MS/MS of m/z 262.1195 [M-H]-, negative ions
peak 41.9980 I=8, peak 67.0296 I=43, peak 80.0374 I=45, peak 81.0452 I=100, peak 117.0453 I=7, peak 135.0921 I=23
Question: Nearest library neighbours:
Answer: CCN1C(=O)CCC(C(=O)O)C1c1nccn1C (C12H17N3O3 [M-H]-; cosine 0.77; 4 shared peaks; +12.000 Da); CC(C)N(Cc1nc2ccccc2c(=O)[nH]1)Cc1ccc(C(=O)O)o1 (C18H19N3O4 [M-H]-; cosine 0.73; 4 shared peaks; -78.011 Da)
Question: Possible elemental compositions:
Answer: C11H19F2N3S (0.0 ppm), C13H17N3O3 (-0.8 ppm), C8H18ClN7O (+2.4 ppm), C7H18N7O2P (+3.1 ppm), C8H17F4N3O2 (+4.1 ppm)
Question: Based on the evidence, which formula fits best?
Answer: C13H17N3O3
Question: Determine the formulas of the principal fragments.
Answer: 135.0921 C8H11N2-; 117.0453 C7H5N2-; 81.0452 C4H5N2-; 80.0374 C4H4N2-; 67.0296 C3H3N2-; 41.9980 CNO-
Question: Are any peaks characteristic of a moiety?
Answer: 41.9980 = cyanate
Question: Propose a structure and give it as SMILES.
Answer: Cn1cncc1C1C(C(=O)O)CCC(=O)N1C1CC1
Question: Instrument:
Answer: Orbitrap ID-X
Question: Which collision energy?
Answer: NCE 60
